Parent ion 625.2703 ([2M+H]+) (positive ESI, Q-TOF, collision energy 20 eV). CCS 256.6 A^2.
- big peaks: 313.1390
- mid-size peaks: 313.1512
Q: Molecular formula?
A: C13H15F3N6
